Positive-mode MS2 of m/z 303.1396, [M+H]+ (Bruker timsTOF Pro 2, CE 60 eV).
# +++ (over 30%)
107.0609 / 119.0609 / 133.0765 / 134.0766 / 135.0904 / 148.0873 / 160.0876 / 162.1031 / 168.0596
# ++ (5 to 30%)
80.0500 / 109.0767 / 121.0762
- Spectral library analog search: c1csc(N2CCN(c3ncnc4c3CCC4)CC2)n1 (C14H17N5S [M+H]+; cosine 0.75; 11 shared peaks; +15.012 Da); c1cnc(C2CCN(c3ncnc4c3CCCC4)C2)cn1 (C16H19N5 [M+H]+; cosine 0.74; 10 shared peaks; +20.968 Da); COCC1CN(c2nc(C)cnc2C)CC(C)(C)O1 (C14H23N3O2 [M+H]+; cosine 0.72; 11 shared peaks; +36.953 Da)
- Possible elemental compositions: C14H18N6S (+3.2 ppm), C8H20F2N6O2S (-4.4 ppm), C21H18O2 (+5.4 ppm), C9H24FN4O2PS (-6.1 ppm), C16H18F4O (+9.7 ppm); 37 CHNOPSFCl formulas within 10 ppm
- Which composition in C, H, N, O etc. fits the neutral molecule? C14H18N6S
- Interpreted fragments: 168.0596 C7H10N3S+; 162.1031 C9H12N3+; 148.0873 C8H10N3+; 119.0609 C7H7N2+; 107.0609 C6H7N2+
- Functional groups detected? piperazine, pyrimidine
- Can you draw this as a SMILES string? Cc1nnc(N2CCN(c3ncnc4c3CCC4)CC2)s1
